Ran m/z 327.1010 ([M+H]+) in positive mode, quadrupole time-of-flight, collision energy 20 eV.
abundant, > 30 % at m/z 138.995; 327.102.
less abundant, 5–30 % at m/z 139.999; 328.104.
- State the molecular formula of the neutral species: C17H15ClN4O
- Unsaturation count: 12
- SMILES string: N#Cc1ccc(N2CCN(C(=O)c3cccc(Cl)c3)CC2)cn1
